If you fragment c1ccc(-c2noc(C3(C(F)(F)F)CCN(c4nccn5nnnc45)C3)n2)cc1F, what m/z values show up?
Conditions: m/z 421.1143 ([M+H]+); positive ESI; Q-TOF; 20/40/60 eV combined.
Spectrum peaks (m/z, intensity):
229.0705 : 100;
189.0581 : 99;
121.0515 : 35;
273.0659 : 34;
163.0312 : 28;
137.0214 : 27;
253.0591 : 26;
421.1158 : 25;
209.0642 : 24;
257.0658 : 22;
95.0303 : 19;
210.0508 : 18;
393.1096 : 17;
237.0594 : 13;
94.0406 : 11;
190.0570 : 11;
109.0264 : 11;
205.0583 : 10;
134.0595 : 10;
122.0435 : 10
